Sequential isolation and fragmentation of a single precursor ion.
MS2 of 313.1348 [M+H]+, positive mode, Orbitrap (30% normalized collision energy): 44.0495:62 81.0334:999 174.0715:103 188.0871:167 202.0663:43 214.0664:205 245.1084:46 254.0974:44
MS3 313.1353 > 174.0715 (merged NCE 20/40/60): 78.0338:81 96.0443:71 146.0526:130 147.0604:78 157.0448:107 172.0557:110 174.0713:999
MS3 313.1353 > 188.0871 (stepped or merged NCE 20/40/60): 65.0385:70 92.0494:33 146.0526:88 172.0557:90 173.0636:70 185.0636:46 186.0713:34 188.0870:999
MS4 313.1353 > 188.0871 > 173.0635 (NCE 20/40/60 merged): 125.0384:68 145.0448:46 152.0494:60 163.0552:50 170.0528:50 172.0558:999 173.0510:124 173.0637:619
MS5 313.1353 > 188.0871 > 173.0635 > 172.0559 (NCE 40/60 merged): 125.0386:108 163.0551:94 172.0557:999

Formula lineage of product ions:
C18H18FN2O2+ -(C7H9NO2)-> C11H9FN+
- Composition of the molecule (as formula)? C18H17FN2O2
- Assigned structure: CN(Cc1ccco1)C(=O)Cc1cccn1-c1ccc(F)cc1
- State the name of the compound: 2-[1-(4-FLUOROPHENYL)-1H-PYRROL-2-YL]-N-[(FURAN-2-YL)METHYL]-N-METHYLACETAMIDE
